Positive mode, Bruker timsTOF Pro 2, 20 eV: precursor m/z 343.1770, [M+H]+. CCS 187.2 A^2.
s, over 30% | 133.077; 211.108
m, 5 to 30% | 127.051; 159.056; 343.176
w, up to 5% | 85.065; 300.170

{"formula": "C18H22N4O3", "smiles": "Cc1ccc(-c2noc(NC3CCN(C4CCOCC4)C3=O)n2)cc1"}
